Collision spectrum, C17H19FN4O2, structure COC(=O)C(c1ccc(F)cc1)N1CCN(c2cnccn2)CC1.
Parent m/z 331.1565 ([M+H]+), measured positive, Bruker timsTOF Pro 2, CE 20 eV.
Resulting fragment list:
mz,Relative [%],label
331.158,100,C17H20FN4O2+
311.152,4,C17H19N4O2+
271.136,30,C15H16FN4+
210.094,2,C11H13FNO2+
167.051,57,C9H8FO2+
163.098,9,
139.056,28,C8H8FO+
122.072,4,
96.056,2,C4H6N3+
CCS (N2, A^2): 178.1
